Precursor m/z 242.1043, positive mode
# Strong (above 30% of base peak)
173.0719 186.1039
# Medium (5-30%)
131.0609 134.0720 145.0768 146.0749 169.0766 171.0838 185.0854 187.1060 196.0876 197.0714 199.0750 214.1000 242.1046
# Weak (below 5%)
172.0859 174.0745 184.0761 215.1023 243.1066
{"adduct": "[M+H]+", "candidate_formulas": "C9H12FN5O2 (-2.0 ppm), C12H11N5O (+2.8 ppm), C12H19NS2 (+4.7 ppm), C11H15NO5 (+8.3 ppm); 14 CHNOPSFCl formulas within 10 ppm", "formula": "C12H11N5O", "smiles": "c1ccc2c(c1)N1C(=O)CCC1(C)n1nnnc1-2", "instrument": "Bruker timsTOF Pro 2", "collision_energy": "20 eV", "ccs": "149.8"}
